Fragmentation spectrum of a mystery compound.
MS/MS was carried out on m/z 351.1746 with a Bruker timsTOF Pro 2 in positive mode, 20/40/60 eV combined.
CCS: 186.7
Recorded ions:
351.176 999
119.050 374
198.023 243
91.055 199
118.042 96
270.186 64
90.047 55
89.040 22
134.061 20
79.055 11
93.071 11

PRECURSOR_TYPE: [M+H]+. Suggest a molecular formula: C18H26N2O3S. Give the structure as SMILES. NS(=O)(=O)Cc1cccc(C(=O)N2CCCC2C2CCCCC2)c1. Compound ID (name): [3-(2-cyclohexylpyrrolidine-1-carbonyl)phenyl]methanesulfonamide.
